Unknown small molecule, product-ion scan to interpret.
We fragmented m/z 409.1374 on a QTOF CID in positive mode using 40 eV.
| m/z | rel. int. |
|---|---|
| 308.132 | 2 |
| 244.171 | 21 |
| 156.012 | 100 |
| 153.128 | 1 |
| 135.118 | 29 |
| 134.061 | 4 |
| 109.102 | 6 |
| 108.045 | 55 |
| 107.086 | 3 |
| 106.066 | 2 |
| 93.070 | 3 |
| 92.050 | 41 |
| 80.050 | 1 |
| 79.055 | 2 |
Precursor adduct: [M+H]+. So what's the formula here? C18H24N4O3S2. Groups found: amide, aniline nitrogen, sulfonamide, benzene ring. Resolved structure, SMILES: CC(CC(=O)Nc1ccc(S(=O)(=O)Nc2nncs2)cc1)C1CCCCC1.
